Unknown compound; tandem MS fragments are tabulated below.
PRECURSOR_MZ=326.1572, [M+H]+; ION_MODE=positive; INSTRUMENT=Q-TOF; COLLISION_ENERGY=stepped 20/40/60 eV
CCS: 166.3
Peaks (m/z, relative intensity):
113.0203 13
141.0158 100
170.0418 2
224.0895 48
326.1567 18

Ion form [M+H]+; neutral M computed as 326.1572 - 1.0073 = 325.1499.
Accurate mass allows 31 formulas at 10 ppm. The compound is C17H21F2NO3 (+3.0 ppm, 7 rings plus double bonds).
Product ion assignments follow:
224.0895 C12H12F2NO+, loss of C5H10O2
141.0158 C7H3F2O+, loss of C10H19NO2
113.0203 C6H3F2+, loss of C11H19NO3
Product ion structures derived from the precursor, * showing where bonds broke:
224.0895 *C1CCN(C(=O)c2ccc(F)cc2F)CC1
141.0158 *C(=O)c1ccc(F)cc1F
113.0203 *c1ccc(F)cc1F
We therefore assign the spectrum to O=C(c1ccc(F)cc1F)N1CCC(OCC2CCOC2)CC1, a compound of formula C17H21F2NO3.
Without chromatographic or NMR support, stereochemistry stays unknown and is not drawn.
